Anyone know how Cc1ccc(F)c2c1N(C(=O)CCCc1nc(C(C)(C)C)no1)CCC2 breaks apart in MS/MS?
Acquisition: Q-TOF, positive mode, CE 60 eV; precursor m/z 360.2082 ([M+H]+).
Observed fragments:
69.010:4, 109.045:4, 111.057:6
135.048:9, 136.056:11, 138.072:100
147.061:6, 148.057:7, 149.064:13
150.072:50, 162.071:4, 164.051:68
164.088:24, 166.103:20, 174.072:14
178.065:4, 178.103:6, 192.082:16
206.098:5, 234.129:16
Ion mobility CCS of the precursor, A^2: 188.2
